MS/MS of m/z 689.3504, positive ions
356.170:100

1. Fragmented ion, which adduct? [2M+Na]+
2. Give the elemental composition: C16H23N5O3
3. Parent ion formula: C32H46N10NaO6+
4. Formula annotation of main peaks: 356.170 C16H23N5NaO3+
5. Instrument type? Bruker timsTOF Pro 2
6. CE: 40 eV
7. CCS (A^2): 265.3
